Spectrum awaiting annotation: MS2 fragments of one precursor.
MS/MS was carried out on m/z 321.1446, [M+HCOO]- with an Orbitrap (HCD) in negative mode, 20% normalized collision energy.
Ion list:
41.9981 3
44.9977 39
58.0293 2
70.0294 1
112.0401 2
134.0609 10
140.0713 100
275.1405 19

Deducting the [M+HCOO]- adduct from the precursor gives 321.1446 - 44.9982 = 276.1464 Da.
Got 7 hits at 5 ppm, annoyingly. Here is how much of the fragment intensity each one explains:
C9H21N6O2P +0.1 ppm, 89%
C13H22F2N2S -2.8 ppm, 100%
C15H20N2O3 -3.6 ppm, 100%
Rather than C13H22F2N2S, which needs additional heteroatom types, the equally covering C15H20N2O3 is selected (-3.6 ppm, RDBE 7).
Working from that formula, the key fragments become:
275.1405 C15H19N2O3-, loss of formic acid from the adduct (CH2O2)
140.0713 C7H10NO2-, loss of C9H11NO3
134.0609 C8H8NO-, loss of C8H13NO4
41.9981 CNO-, loss of C15H21NO4; cyanate
Substructures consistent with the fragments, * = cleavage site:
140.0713 *C(=O)NCCC1(O)CCC1
134.0609 *Nc1cccc2c1CCO2
These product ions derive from O=C(NCCC1(O)CCC1)Nc1cccc2c1CCO2, molecular formula C15H20N2O3.
